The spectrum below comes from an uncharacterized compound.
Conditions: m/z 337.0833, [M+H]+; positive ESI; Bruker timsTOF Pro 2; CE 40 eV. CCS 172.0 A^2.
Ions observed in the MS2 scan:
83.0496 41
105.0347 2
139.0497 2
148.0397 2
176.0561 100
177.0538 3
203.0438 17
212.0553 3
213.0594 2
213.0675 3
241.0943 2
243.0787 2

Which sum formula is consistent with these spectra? C13H15F3N2O3S
Which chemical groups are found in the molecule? amide, aniline nitrogen, sulfonamide, benzene ring, trifluoromethyl
What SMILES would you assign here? CS(=O)(=O)Nc1ccc(C(F)(F)F)cc1NC(=O)C1CCC1
Name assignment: N-[2-methanesulfonamido-5-(trifluoromethyl)phenyl]cyclobutanecarboxamide
